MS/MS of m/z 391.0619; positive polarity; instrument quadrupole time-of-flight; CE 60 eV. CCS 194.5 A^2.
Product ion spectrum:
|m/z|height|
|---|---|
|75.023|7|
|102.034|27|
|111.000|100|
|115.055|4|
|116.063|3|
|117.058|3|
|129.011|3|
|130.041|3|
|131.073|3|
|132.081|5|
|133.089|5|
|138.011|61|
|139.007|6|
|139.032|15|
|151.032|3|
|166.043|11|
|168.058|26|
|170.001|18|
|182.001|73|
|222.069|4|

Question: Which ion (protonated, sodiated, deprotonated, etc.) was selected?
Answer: [M+H]+
Question: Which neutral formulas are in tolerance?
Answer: C19H16Cl2N2O3 (+2.1 ppm), C15H14N6O3S2 (-5.8 ppm), C19H19O3PS2 (+8.5 ppm); 219 CHNOPSFCl formulas within 10 ppm
Question: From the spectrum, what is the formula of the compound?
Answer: C19H16Cl2N2O3
Question: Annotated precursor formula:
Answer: C19H17Cl2N2O3+
Question: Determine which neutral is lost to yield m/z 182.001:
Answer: C11H12ClNO
Question: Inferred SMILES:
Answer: O=C(CCn1c(=O)oc2cc(Cl)ccc21)N1CCc2cc(Cl)ccc2C1
